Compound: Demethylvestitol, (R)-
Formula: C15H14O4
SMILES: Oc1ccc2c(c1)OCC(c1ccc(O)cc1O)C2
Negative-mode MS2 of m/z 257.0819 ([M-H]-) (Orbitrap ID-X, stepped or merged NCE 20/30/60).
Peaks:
257.0808 100 C15H13O4-
242.0576 3 C14H10O4-
239.0705 6 C15H11O3-
215.0705 7 C13H11O3-
213.0914 5 C14H13O2-
187.0759 3
173.0603 3
148.0527 5 C9H8O2-
147.0449 21 C9H7O2-
135.0449 67 C8H7O2-
133.0293 4 C8H5O2-
121.0292 19 C7H5O2-
109.0292 31 C6H5O2-
108.0214 6 C6H4O2-
97.0292 5
93.0344 7 C6H5O-
91.0550 27 C7H7-
67.0186 3
65.0394 10 C5H5-
41.0030 12 C2HO-
